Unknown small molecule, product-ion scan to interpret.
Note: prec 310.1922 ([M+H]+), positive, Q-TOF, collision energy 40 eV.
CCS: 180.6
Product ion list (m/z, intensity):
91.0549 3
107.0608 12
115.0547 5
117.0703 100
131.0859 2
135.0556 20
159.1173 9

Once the [M+H]+ adduct is accounted for, M = 310.1922 - 1.0073 = 309.1849 Da.
Formula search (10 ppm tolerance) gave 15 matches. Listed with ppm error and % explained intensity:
C16H24FN3O2 -1.1 ppm, 100%
C19H23N3O +2.6 ppm, 100%
C12H20FN9 +7.6 ppm, 87%
C16H27N3OS -8.3 ppm, 100%
Tied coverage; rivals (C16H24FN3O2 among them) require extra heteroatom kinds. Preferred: C19H23N3O, +2.6 ppm, RDBE 10.
So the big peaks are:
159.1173 C12H15+, loss of C7H9N3O
135.0556 C7H7N2O+, loss of C12H17N
117.0703 C9H9+, loss of C10H15N3O
115.0547 C9H7+, loss of C10H17N3O
107.0608 C6H7N2+, loss of C13H17NO
Assign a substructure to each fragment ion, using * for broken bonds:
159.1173 *C1c2ccccc2CCCC1C
135.0556 *C(=O)CCc1cnccn1
117.0703 *CCCc1ccccc1*
115.0547 *CCCc1ccccc1*
The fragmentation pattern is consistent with CC1CCCc2ccccc2C1NC(=O)CCc1cnccn1, formula C19H23N3O.
